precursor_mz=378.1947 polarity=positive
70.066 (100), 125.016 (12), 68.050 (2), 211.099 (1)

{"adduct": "[M+H]+", "neutral_mass": "377.1870", "formula": "C20H28ClN3O2", "diagnostic_ions": "125.016 = chlorobenzyl; 70.066 = pyrrolinium (proline/pyrrolidine immonium)", "smiles": "CC(C)C(=O)N1CCCC1C(=O)N1CCN(Cc2ccccc2Cl)CC1", "instrument": "Bruker timsTOF Pro 2", "collision_energy": "60 eV", "ccs": "184.7"}
